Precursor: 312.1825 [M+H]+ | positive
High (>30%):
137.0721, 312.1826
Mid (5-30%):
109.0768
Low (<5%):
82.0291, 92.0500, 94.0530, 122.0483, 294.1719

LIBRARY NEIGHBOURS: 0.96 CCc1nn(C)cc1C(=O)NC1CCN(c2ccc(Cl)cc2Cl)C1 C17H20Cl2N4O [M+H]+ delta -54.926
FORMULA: C17H21N5O
FRAGMENTS: 137.0721 C7H9N2O+; 109.0768 C6H9N2+
SMILES: CCc1nn(C)cc1C(=O)Nc1nc2cc(C)ccc2n1CC
INSTRUMENT: Bruker timsTOF Pro 2
COLLISION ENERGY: stepped 20/40/60 eV
CCS: 176.5
